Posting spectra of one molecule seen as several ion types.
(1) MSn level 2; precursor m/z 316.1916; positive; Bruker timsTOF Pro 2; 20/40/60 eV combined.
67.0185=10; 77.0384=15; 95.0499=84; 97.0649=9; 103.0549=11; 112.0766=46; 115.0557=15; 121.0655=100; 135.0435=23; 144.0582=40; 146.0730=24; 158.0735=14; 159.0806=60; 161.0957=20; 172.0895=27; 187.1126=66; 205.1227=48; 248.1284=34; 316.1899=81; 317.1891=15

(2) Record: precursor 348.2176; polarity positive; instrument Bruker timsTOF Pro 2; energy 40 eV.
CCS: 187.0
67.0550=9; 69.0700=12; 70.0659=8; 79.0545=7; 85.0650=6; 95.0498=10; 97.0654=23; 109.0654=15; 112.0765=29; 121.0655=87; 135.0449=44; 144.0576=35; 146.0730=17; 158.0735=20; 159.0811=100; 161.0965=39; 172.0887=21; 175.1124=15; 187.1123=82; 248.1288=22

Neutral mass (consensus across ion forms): 347.2105 from 316.1916 as [M+H-CH3OH]+, 347.2103 from 348.2176 as [M+H]+
1. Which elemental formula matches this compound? C20H29NO4
2. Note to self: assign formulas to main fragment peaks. from the [M+H-CH3OH]+ precursor, 205.1227 C13H17O2+, 187.1126 C13H15O+, 159.0806 C11H11O+, 121.0655 C8H9O+, 95.0499 C6H7O+
3. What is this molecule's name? 2-(1-methoxycyclobutyl)-N-{[4-(4-methoxyphenyl)oxan-4-yl]methyl}acetamide
4. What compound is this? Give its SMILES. COc1ccc(C2(CNC(=O)CC3(OC)CCC3)CCOCC2)cc1
